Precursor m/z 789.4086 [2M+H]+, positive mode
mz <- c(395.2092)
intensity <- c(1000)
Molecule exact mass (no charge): 394.2005. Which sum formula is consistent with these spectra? C22H26N4O3. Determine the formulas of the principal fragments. 395.2092 C22H27N4O3+. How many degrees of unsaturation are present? 12. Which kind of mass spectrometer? Bruker timsTOF Pro 2. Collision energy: 60 eV. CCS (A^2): 288.1.
